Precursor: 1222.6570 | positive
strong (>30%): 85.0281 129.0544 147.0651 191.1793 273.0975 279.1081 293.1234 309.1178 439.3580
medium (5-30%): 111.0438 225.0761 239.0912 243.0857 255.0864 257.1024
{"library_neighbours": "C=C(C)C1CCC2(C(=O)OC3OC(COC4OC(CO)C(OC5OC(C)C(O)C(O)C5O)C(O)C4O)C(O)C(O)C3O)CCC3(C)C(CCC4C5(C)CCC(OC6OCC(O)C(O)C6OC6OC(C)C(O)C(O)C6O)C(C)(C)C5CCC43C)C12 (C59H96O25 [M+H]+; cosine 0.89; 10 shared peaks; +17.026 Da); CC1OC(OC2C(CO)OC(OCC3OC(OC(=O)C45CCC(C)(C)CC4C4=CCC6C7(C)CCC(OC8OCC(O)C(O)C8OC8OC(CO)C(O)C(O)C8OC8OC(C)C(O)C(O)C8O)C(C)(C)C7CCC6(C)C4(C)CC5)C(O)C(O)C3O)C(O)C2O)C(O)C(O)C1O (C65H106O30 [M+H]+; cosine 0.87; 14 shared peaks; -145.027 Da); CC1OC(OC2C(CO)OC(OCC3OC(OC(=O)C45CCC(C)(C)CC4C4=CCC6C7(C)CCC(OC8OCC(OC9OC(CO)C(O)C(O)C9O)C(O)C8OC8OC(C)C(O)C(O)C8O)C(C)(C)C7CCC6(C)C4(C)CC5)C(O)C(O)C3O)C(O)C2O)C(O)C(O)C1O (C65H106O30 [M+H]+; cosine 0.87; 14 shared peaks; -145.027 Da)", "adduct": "[M+NH4]+", "formula": "C59H96O25", "class": "Prenol lipids / Terpene glycosides", "smiles": "CC1OC(OC2C(CO)OC(OC(=O)C34CCC(C)(C)CC3C3=CCC5C6(C)CCC(OC7OCC(O)C(O)C7OC7OC(CO)C(O)C(O)C7OC7OC(C)C(O)C(O)C7O)C(C)(C)C6CCC5(C)C3(C)CC4)C(O)C2O)C(O)C(O)C1O", "instrument": "Orbitrap ID-X", "collision_energy": "20% (normalized)"}
